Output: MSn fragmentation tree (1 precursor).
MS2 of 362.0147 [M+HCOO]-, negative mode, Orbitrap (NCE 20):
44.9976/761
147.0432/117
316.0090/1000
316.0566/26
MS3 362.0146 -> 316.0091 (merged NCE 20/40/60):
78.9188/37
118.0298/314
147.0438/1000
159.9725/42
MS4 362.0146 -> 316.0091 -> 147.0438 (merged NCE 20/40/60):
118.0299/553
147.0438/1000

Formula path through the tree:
C15H13BrN3O3- -(CH2O2)-> C14H11BrN3O- -(C7H6Br)-> C7H5N3O-
Question: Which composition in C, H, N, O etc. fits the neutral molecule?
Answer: C14H12BrN3O
Question: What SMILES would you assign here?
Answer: Brc1ccc(CNc2cc(-c3ccco3)[nH]n2)cc1
Question: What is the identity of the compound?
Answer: N-(4-bromobenzyl)-N-[3-(2-furyl)-1H-pyrazol-5-yl]amine
